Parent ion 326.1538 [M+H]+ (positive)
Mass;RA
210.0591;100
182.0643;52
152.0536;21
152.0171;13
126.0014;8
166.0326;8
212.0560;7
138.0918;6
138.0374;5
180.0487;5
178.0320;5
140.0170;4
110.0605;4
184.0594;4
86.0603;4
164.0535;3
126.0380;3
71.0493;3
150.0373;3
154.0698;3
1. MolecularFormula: C15H23N3O3S
2. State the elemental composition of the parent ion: C15H24N3O3S+
3. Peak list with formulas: 210.0591 C10H12NO2S+; 182.0643 C9H12NOS+; 180.0487 C9H10NOS+; 166.0326 C8H8NOS+; 152.0536 C8H10NS+; 152.0171 C7H6NOS+; 138.0374 C7H8NS+; 126.0014 C5H4NOS+
4. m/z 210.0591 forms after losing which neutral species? C5H12N2O
5. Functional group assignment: amide, thiazole
6. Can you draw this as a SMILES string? CNC(=O)CCN(C)C(=O)c1sc(C2CCCOC2)nc1C
7. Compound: N-methyl-3-{N-methyl-1-[4-methyl-2-(oxan-3-yl)-1,3-thiazol-5-yl]formamido}propanamide
8. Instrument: Bruker timsTOF Pro 2
9. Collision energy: 40 eV
10. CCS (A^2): 176.7
